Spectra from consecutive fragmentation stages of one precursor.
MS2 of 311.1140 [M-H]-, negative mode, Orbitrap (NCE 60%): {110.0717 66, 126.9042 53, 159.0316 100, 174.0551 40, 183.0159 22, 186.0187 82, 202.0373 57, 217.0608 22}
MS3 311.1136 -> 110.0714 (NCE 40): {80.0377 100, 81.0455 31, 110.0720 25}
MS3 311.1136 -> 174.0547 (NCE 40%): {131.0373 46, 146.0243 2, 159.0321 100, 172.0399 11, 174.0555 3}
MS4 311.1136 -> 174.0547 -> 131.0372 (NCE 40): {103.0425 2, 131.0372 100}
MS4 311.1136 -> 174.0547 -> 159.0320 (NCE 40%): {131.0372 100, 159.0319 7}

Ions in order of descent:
C16H15N4O3- -(C11H7NO3)-> C5H8N3-
Formula: C16H16N4O3
Smiles: COc1ccc2c(=O)c(C(=O)NCCc3cnc[nH]3)c[nH]c2c1
